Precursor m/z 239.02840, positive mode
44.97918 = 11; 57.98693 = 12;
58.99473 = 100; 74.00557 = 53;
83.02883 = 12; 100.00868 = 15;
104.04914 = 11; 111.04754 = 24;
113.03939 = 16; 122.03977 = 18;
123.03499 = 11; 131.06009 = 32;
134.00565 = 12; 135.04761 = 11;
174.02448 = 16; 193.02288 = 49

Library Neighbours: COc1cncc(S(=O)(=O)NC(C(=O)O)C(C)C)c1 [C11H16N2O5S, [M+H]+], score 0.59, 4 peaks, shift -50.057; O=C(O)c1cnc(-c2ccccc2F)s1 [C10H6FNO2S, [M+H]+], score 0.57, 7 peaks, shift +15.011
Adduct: [M+H]+
Candidate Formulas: C10H7FN2O2S (-0.4 ppm), C5H10F3O5P (-2.8 ppm), C5H8ClFN6S (+3.2 ppm), C7H5F3N2O4 (+4.1 ppm); 14 CHNOPSFCl formulas within 5 ppm
Formula: C10H7FN2O2S
Fragments: 193.02288 C9H6FN2S+; 174.02448 C9H6N2S+; 122.03977 C7H5FN+; 113.03939 C6H6FO+; 111.04754 C6H6FN+
Smiles: O=C(O)c1ccc(Nc2nccs2)cc1F
Instrument: Orbitrap ID-X
Collision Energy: NCE 60
